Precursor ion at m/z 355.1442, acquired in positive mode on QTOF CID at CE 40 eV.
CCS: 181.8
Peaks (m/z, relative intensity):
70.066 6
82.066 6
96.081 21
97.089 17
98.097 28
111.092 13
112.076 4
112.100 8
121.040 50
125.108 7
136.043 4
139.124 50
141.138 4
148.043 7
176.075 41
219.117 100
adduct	[M+H]+
formula	C15H22N4O4S
rdbe	7
smiles	CCN(C1CCN(Cc2nc(-c3ccco3)no2)CC1)S(C)(=O)=O
name	N-ethyl-N-(1-{[3-(furan-2-yl)-1,2,4-oxadiazol-5-yl]methyl}piperidin-4-yl)methanesulfonamide
